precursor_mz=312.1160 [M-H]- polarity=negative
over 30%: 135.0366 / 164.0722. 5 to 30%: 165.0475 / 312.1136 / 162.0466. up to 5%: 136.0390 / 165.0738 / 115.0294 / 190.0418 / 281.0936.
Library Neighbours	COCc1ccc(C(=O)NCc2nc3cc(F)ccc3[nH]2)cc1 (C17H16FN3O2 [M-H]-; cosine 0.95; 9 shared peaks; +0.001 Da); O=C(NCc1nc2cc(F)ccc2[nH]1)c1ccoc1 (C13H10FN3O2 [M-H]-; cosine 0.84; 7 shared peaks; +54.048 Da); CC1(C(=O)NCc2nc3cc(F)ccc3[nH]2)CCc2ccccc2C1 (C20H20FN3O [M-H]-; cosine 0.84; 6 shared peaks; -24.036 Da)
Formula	C17H16FN3O2
Fragments	164.0722 C9H10NO2-; 162.0466 C8H5FN3-; 135.0366 C7H4FN2-; 115.0294 C7H3N2-
Groups	amide; methoxy; benzene ring; imidazole; aryl fluoride
Smiles	c1c(F)ccc2[nH]c(CNC(=O)c3cccc(COC)c3)nc12
Instrument	Bruker timsTOF Pro 2
Collision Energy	40 eV
Ccs	179.3
